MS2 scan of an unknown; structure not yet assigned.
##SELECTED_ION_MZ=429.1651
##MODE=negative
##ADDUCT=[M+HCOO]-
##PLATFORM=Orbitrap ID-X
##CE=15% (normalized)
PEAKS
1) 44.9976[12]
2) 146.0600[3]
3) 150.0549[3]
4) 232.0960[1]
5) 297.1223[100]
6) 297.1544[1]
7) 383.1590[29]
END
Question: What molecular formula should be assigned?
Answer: C21H24N2O5
Question: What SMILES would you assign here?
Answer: COC(=O)CCNC(=O)C(Cc1ccccc1)NC(=O)c1ccc(OC)cc1
